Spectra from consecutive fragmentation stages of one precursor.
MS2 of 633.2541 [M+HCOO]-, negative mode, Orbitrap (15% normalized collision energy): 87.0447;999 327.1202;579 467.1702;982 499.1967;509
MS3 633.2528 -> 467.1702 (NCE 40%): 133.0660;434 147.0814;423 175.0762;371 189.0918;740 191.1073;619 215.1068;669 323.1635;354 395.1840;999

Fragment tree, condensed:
C32H41O13- -(C6H14O5)-> C26H27O8-
Which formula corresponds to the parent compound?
C31H40O11
Biosynthetic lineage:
Terpenoids / Triterpenoids
Tentative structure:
COC(=O)C(O)C1C(C)(C)C(OC(=O)C(C)C)C2(O)C(=O)C1(C)C1CCC3(C)C(c4ccoc4)OC(=O)CC3C13OC23
